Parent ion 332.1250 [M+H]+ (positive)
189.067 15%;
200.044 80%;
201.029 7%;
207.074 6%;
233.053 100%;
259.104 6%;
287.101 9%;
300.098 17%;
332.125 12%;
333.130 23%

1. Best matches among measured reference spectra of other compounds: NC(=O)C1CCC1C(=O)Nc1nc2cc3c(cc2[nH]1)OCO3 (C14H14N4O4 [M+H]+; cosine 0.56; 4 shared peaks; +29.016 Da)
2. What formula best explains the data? C16H17N3O5
3. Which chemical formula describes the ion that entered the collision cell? C16H18N3O5+
4. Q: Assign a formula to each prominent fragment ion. 300.098 C15H14N3O4+; 233.053 C11H9N2O4+; 200.044 C10H6N3O2+
5. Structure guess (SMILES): COC(=O)c1cccc(OCc2noc(C3(C(N)=O)CCC3)n2)c1
6. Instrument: Bruker timsTOF Pro 2
7. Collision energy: 20 eV
8. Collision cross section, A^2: 180.7
